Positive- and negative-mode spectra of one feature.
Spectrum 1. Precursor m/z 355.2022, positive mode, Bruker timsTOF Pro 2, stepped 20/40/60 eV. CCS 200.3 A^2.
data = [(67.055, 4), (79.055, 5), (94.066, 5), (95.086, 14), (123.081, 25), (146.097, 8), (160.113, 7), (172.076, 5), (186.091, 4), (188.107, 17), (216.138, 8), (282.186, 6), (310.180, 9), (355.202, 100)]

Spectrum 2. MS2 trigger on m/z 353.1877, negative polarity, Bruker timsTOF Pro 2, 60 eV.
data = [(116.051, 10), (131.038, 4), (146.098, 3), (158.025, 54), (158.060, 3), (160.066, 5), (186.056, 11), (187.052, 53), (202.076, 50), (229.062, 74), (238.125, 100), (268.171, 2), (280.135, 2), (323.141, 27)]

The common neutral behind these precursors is 354.1949 from 355.2022 as [M+H]+, 354.1950 from 353.1877 as [M-H]-.
{"formula": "C21H26N2O3", "fragments": "from the [M-H]- precursor, 323.141 C19H19N2O3-; 238.125 C16H16NO-; 229.062 C12H9N2O3-; 202.076 C11H10N2O2-; 186.056 C11H8NO2-", "smiles": "CCC1(c2ccc(NC(=O)C3C4CCCCC43)cc2)CCC(=O)NC1=O", "name": "N-[4-(3-ethyl-2,6-dioxopiperidin-3-yl)phenyl]bicyclo[4.1.0]heptane-7-carboxamide"}
